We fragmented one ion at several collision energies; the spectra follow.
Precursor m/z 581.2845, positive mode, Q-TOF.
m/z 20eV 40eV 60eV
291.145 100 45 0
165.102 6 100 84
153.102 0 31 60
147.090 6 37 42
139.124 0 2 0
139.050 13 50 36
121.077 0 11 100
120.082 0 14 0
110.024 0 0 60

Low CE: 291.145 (C14H19N4O3+) most intense. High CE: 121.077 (C7H9N2+) most intense.
ADDUCT: [2M+H]+
FORMULA: C14H18N4O3
SMILES: Cc1ocnc1C(=O)NCC1CCCOC1c1cn[nH]c1
